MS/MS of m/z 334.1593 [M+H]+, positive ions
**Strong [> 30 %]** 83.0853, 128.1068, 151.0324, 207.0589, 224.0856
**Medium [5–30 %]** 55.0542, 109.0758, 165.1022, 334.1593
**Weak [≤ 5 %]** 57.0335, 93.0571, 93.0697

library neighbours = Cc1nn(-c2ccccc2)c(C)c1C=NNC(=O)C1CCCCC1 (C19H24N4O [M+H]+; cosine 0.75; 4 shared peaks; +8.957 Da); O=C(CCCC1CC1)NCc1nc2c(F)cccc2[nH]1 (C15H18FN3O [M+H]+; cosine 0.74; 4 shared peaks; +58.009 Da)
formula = C17H23N3O2S
smiles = CCC(=O)Nc1cccc(NC(=S)NC(=O)C2CCCCC2)c1
instrument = Orbitrap ID-X
collision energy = stepped or merged NCE 20/30/60
